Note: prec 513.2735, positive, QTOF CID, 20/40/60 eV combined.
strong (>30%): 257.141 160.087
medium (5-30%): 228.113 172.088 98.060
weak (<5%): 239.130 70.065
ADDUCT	[2M+H]+
NEUTRAL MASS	256.1324
FORMULA	C14H16N4O
FRAGMENTS	257.141 C14H17N4O+; 239.130 C14H15N4+; 228.113 C13H14N3O+; 172.088 C10H10N3+; 160.087 C9H10N3+; 98.060 C5H8NO+; 70.065 C4H8N+
SMILES	c1(-c2cc[nH]n2)cccc(NC(=O)C2CCNC2)c1
NAME	N-[3-(1H-pyrazol-3-yl)phenyl]pyrrolidine-3-carboxamide
